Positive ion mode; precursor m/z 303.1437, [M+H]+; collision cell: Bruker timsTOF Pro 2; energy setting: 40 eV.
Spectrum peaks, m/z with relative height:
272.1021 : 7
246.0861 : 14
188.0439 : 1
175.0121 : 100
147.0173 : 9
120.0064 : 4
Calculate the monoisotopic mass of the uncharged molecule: 302.1354. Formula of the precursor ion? C13H18F3N4O+. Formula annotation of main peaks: 272.1021 C12H13F3N3O+; 246.0861 C10H11F3N3O+; 175.0121 C6H2F3N2O+; 147.0173 C5H2F3N2+. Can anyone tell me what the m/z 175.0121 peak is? C6H2F3N2O+. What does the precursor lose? CH5N (methylamine) to 272.1021. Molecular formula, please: C13H17F3N4O. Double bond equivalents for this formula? 6. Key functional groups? amide, tertiary amine, piperazine, pyrimidine, trifluoromethyl. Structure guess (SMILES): CC1CN(C(=O)c2cnc(C(F)(F)F)nc2)CC(C)N1C.
